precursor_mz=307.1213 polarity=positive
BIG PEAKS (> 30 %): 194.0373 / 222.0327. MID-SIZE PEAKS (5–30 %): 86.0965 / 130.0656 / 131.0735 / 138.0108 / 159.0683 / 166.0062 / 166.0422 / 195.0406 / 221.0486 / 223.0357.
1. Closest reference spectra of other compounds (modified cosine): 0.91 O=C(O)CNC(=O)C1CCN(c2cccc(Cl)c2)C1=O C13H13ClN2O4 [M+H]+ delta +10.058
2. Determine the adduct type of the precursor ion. [M+H]+
3. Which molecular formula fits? C16H19ClN2O2
4. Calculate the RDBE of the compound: 8
5. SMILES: CC1(C)CC1NC(=O)C1CCN(c2cccc(Cl)c2)C1=O
6. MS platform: Bruker timsTOF Pro 2
7. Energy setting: 40 eV
8. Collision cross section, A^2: 177.1
